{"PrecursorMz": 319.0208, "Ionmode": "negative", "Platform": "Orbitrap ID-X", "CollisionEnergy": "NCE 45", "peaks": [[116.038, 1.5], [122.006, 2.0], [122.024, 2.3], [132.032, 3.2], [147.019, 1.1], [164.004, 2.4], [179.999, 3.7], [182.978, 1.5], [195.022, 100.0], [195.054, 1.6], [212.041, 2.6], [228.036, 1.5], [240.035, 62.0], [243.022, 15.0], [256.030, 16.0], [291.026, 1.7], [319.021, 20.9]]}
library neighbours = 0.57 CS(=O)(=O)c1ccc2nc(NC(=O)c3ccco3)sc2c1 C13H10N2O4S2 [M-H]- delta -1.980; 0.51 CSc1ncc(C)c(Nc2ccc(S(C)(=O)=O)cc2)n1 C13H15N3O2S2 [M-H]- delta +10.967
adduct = [M-H]-
neutral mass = 320.0289
candidate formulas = C17H8F4S (-0.6 ppm), C12H14FO5PS (-0.9 ppm), C14H12N2O3S2 (-2.7 ppm), C7H14Cl2N4O6 (-3.0 ppm), C10H9FN2O9 (-3.5 ppm); 46 CHNOPSFCl formulas within 5 ppm
formula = C14H12N2O3S2
fragments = 240.035 C13H8N2OS-
smiles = CS(=O)(=O)c1ccc(Nc2nc(-c3ccoc3)cs2)cc1
